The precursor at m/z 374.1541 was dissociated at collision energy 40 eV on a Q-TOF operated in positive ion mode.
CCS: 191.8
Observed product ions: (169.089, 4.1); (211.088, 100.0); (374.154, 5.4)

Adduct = [M+H]+
Neutral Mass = 373.1460
Precursor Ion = C19H24N3O3S+
Fragments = 211.088 C13H11N2O+
Formula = C19H23N3O3S
Rdbe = 10
Groups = sulfone; urea; benzene ring; pyridine
Smiles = CC1CN(C(=O)NCc2ccc(-c3ccncc3)cc2)CCS(=O)(=O)C1
